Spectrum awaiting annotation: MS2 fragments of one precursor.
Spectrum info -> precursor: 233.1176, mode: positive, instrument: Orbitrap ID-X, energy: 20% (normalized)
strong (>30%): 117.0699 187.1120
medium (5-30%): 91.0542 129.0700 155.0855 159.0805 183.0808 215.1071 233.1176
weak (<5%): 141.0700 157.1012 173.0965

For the [M+H]+ case the neutral comes to 233.1176 - 1.0073 = 232.1103 Da.
5 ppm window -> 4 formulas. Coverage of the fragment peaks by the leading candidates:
C7H16N6OS -1.3 ppm, 17%
C14H16O3 +1.6 ppm, 97%
C12H18F2S +2.6 ppm, 9%
C11H17FO4 -3.3 ppm, 0%
Assigning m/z 187.1120 as C13H15O+ works for C14H16O3; the same peak has no subformula in C7H16N6OS.
We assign C14H16O3, which fits the MS/MS peaks best (+1.6 ppm; RDBE = 7).
Identify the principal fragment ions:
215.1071 C14H15O2+, loss of water (H2O)
187.1120 C13H15O+, loss of formic acid (or H2O + CO) (CH2O2)
183.0808 C13H11O+, loss of CH6O2
159.0805 C11H11O+, loss of C3H6O2
155.0855 C12H11+, loss of C2H6O3
117.0699 C9H9+, loss of C5H8O3
91.0542 C7H7+, loss of C7H10O3; benzyl/tropylium
Fragmentation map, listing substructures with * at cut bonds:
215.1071 *C(=O)C=C(CC(*)CCc1ccccc1)OC
187.1120 *C=C(CC(*)CCc1ccccc1)OC
117.0699 *C(*)CCc1ccccc1
91.0542 *Cc1ccccc1
NP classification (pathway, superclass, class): Shikimates and Phenylpropanoids / Styrylpyrones / Kavalactones and derivatives
Taxa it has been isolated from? Piper methysticum, Piper majusculum
Result: Dihydrokavain | C14H16O3 | COC1=CC(=O)OC(CCc2ccccc2)C1
